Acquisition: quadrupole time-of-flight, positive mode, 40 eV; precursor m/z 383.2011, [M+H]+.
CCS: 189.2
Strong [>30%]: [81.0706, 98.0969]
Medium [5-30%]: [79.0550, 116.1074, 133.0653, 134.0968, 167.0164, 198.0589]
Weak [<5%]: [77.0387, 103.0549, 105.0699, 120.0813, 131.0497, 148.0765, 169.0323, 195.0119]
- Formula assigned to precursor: C19H31N2O4S+
- Product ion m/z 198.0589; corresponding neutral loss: C10H19NO2
- MolecularFormula: C19H30N2O4S
- Rings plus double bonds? 6
- Functional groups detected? amide, sulfonamide, benzene ring
- What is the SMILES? CNS(=O)(=O)c1ccc(CCC(=O)NC2CC(OC(C)C)C2(C)C)cc1
- Annotated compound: N-[2,2-dimethyl-3-(propan-2-yloxy)cyclobutyl]-3-[4-(methylsulfamoyl)phenyl]propanamide
